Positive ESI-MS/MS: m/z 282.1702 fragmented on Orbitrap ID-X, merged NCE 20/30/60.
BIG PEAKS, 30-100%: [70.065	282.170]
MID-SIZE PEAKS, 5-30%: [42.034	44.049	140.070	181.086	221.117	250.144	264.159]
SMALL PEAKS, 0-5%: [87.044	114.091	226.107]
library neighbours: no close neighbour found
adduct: [M+H]+
candidate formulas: C15H23NO4 (+0.8 ppm), C12H24FNO5 (-3.3 ppm), C10H24ClN5O2 (+3.8 ppm), C16H19N5 (-4.0 ppm), C9H24N5O3P (+4.4 ppm); 7 CHNOPSFCl formulas within 5 ppm
formula: C15H23NO4
smiles: COc1cc(OC)c(C2CCN(C)CC2O)c(OC)c1
name: 1-methyl-4-(2,4,6-trimethoxyphenyl)piperidin-3-ol
